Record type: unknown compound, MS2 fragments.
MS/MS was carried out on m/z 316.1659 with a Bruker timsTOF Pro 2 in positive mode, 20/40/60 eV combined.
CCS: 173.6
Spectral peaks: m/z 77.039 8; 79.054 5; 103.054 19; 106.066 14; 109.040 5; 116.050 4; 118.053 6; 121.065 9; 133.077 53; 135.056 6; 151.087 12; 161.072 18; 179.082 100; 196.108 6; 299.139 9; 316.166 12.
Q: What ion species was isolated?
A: [M+H]+
Q: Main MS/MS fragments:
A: 299.139 C17H19N2O3+, 179.082 C9H11N2O2+, 161.072 C9H9N2O+, 151.087 C8H11N2O+, 133.077 C8H9N2+, 121.065 C8H9O+, 106.066 C7H8N+, 103.054 C8H7+
Q: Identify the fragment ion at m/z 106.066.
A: C7H8N+
Q: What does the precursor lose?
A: H3N (ammonia) to 299.139
Q: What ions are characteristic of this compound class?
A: 77.039 = phenyl
Q: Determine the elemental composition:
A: C17H21N3O3
Q: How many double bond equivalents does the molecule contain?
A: 9
Q: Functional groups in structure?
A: amide; alcohol; benzene ring; pyrazole
Q: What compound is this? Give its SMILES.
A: O=C(NC(CO)c1ccccc1)c1c[nH]nc1C1CCOCC1
Q: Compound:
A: N-[(1S)-2-hydroxy-1-phenylethyl]-3-(oxan-4-yl)-1H-pyrazole-4-carboxamide
